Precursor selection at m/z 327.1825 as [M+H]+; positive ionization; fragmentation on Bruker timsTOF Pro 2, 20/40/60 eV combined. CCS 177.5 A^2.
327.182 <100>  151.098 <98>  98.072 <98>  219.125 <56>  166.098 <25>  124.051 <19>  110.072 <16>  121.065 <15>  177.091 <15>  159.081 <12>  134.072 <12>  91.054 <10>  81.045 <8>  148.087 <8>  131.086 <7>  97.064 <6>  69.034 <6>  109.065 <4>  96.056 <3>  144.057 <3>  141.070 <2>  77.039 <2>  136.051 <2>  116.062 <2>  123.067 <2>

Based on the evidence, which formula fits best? C18H22N4O2. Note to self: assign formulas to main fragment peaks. 219.125 C11H15N4O+; 166.098 C8H12N3O+; 151.098 C7H11N4+; 124.051 C5H6N3O+; 98.072 C4H8N3+. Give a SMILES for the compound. Cc1cc(NC(=O)CCCOc2ccccc2C)n(CCC#N)n1.
